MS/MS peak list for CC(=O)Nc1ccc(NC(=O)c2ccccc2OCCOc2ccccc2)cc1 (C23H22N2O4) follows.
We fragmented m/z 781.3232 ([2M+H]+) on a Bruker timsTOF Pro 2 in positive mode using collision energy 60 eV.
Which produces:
big peaks (over 30%) | 241.0872 [C15H13O3+],119.0495 [C8H7O+],95.0495 [C6H7O+],123.0446 [C7H7O2+]
mid-size peaks (5 to 30%) | 121.0656 [C8H9O+],147.0438 [C9H7O2+],91.0546 [C7H7+],271.1117
Ion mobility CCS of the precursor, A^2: 267.8
